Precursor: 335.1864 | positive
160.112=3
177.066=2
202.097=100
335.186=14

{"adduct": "[M+H]+", "formula": "C20H22N4O", "precursor_ion": "C20H23N4O+", "fragments": "202.097 C11H12N3O+", "rdbe": "12", "name": "7-METHYL-N-[2-(1,2,3,4-TETRAHYDROISOQUINOLIN-2-YL)ETHYL]IMIDAZO[1,2-A]PYRIDINE-2-CARBOXAMIDE", "smiles": "Cc1ccn2cc(C(=O)NCCN3CCc4ccccc4C3)nc2c1", "instrument": "Orbitrap ID-X", "collision_energy": "30% (normalized)"}
